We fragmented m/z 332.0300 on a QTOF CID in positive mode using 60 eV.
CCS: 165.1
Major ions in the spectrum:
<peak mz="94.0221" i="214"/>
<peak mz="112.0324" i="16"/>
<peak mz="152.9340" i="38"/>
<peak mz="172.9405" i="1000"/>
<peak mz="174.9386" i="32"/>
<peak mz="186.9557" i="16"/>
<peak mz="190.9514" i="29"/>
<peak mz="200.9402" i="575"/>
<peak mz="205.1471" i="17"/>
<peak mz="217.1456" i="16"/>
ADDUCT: [M+H]+
FORMULA: C13H15BrFNO3
PRECURSOR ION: C13H16BrFNO3+
SMILES: COC1CC(CO)N(C(=O)c2ccc(F)c(Br)c2)C1
